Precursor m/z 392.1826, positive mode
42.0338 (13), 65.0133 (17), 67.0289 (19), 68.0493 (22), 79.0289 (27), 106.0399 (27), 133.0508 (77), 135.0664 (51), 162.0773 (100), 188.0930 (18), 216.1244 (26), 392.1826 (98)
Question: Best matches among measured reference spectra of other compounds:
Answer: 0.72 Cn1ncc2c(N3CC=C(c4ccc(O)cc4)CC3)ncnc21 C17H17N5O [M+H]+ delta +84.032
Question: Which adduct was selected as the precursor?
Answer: [M+H]+
Question: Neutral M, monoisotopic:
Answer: 391.1757
Question: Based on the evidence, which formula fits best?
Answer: C20H21N7O2
Question: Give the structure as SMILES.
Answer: Cn1cnc2ncnc(N3CCC(N4CC(=O)N(c5ccccc5)C4=O)CC3)c21
Question: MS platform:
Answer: Orbitrap ID-X, MSn scans merged into one pseudo-MS2
Question: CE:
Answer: NCE 20/40/60 merged
